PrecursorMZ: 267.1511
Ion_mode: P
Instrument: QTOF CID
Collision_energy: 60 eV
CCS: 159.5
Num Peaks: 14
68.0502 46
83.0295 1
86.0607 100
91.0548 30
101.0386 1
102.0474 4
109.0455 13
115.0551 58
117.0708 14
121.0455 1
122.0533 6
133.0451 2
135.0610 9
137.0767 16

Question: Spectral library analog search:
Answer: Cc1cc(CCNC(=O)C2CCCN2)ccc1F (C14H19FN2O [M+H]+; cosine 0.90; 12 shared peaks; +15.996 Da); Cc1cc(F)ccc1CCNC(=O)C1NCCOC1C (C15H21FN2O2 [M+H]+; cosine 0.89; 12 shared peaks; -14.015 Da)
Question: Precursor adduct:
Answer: [M+H]+
Question: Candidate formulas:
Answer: C15H23O2P (+1.0 ppm), C14H19FN2O2 (+2.9 ppm), C17H18N2O (+7.2 ppm), C7H16F2N8O (+8.7 ppm); 13 CHNOPSFCl formulas within 10 ppm
Question: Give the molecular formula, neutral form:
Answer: C14H19FN2O2
Question: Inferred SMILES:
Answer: Cc1cc(F)ccc1CCNC(=O)C1CC(O)CN1
Question: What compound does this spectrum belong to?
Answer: N-[2-(4-fluoro-2-methylphenyl)ethyl]-4-hydroxypyrrolidine-2-carboxamide
